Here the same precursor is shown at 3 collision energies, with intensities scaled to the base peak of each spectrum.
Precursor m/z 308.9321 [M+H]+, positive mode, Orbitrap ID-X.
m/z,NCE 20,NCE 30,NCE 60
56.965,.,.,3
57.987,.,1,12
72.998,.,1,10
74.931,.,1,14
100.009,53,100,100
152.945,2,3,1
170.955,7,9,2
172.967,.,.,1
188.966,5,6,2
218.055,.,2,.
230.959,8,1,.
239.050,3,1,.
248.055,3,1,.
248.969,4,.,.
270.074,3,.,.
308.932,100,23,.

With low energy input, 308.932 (C9H7Cl2N2O2S2+) is the prominent product ion; with high energy input, 100.009 (C3H4N2S+) is.
FRAGMENTS	100.009 C3H4N2S+
FORMULA	C9H6Cl2N2O2S2
SMILES	c1(NS(=O)(=O)c2cc(Cl)ccc2Cl)nccs1
